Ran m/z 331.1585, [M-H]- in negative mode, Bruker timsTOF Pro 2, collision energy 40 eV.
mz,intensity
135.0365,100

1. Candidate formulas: C17H21FN4O2 (+2.8 ppm), C13H27ClF2N2O3 (-6.2 ppm), C14H25FN4O2S (-7.4 ppm), C16H29ClN2OS (-9.4 ppm); 40 CHNOPSFCl formulas within 10 ppm
2. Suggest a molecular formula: C17H21FN4O2
3. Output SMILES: CN(C)C1(CNC(=O)C(=O)Nc2ccc(F)c(C#N)c2)CCCC1
4. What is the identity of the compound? N'-(3-cyano-4-fluorophenyl)-N-{[1-(dimethylamino)cyclopentyl]methyl}ethanediamide
